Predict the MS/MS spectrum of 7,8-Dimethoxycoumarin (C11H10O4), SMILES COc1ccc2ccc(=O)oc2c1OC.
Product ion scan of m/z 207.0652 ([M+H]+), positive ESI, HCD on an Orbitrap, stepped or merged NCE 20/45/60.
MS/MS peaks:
**>30%** 207.0650
**5-30%** 90.0460, 91.0539, 107.0488, 118.0410, 146.0360, 149.0231, 163.0386, 164.0464, 191.0337, 192.0414
**<5%** 102.0460, 119.0489, 135.0438, 147.0438, 174.0309
